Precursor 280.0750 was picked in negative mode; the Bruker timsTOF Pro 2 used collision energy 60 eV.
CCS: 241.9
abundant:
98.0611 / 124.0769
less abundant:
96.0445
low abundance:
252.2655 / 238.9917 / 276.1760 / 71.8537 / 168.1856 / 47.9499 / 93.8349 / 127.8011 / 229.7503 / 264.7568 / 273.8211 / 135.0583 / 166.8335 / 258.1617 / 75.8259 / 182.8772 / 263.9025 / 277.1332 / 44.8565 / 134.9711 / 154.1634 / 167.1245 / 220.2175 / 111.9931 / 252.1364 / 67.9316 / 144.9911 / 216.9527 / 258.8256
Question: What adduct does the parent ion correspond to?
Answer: [M-H]-
Question: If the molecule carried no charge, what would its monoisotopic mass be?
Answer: 281.0819
Question: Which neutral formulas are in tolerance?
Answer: C14H16ClNO3 (+1.4 ppm), C8H17ClN5O2P (+5.1 ppm), C9H16FN3O4S (-8.1 ppm), C10H20NO4PS (-9.9 ppm); 32 CHNOPSFCl formulas within 10 ppm
Question: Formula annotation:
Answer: C14H16ClNO3
Question: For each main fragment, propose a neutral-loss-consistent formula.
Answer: 124.0769 C7H10NO-, 98.0611 C5H8NO-, 96.0445 C5H6NO-
Question: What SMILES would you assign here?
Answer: C1CCC1(C(=O)O)C(=O)NC(C)c1cccc(Cl)c1
